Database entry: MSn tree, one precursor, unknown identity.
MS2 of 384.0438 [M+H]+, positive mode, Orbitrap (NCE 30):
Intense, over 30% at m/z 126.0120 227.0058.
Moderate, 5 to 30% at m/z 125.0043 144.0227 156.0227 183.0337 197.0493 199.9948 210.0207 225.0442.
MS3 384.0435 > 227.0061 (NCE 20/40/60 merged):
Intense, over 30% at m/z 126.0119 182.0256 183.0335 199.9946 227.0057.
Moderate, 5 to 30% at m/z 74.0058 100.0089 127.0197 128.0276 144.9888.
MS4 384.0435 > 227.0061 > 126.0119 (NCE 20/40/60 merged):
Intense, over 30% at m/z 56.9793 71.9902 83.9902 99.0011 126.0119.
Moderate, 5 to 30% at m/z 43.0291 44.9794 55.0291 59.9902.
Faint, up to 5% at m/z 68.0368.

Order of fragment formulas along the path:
C13H14N5O5S2+ -(C6H7NO4)-> C7H7N4OS2+ -(C3H3NOS)-> C4H4N3S+
{"formula": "C13H13N5O5S2", "smiles": "CON=C(C(=O)NC1C(=O)N2C(C(=O)O)=CCSC12)c1csc(N)n1", "name": "ceftizoxime"}
